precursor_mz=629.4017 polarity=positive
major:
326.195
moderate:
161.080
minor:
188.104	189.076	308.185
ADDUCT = [2M+Na]+
FORMULA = C16H25N5O
FRAGMENTS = 326.195 C16H25N5NaO+; 161.080 C6H10N4Na+
SMILES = O=C(Nc1cc2n(n1)CCNC2)C1NCCC2CCCCC21
INSTRUMENT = Bruker timsTOF Pro 2
COLLISION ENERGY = 60 eV
CCS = 257.9
